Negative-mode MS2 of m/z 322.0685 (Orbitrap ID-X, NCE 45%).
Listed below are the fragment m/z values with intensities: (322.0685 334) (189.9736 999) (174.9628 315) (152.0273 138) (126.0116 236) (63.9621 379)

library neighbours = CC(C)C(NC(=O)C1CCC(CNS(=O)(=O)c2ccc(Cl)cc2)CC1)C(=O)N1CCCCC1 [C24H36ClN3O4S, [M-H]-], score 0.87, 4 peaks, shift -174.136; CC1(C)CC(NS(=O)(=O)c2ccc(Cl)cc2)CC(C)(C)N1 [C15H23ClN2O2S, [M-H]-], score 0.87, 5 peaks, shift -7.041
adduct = [M-H]-
neutral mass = 323.0747
candidate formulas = C10H17ClF3NO5 (+3.2 ppm), C16H18ClNO2S (+3.4 ppm), C8H14ClF4N5O2 (-4.5 ppm); 38 CHNOPSFCl formulas within 5 ppm
formula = C16H18ClNO2S
fragments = 189.9736 C6H5ClNO2S-; 174.9628 C6H4ClO2S-; 63.9621 O2S-
smiles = CC(CCc1ccccc1)NS(=O)(=O)c1ccc(Cl)cc1
